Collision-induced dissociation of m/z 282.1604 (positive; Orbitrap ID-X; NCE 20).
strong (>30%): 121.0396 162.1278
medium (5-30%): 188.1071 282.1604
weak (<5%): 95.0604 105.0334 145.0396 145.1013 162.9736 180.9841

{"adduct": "[M+H]+", "formula": "C17H19N3O", "groups": "urea, benzene ring, pyridine, piperidine", "smiles": "O=C(Nc1ccncc1)N1CCCCC1c1ccccc1"}
